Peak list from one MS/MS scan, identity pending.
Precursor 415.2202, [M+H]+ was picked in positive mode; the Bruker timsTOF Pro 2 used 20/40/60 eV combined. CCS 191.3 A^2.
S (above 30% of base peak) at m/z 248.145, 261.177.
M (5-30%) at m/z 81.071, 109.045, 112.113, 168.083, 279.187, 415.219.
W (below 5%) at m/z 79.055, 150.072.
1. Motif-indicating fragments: 109.045 = fluorobenzyl
2. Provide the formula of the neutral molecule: C24H28F2N2O2
3. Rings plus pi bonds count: 11
4. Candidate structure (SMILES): CN(C(=O)Cc1cccc(F)c1)C1CCCCC1N(C)C(=O)Cc1cccc(F)c1
5. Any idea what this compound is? 2-(3-fluorophenyl)-N-{2-[2-(3-fluorophenyl)-N-methylacetamido]cyclohexyl}-N-methylacetamide
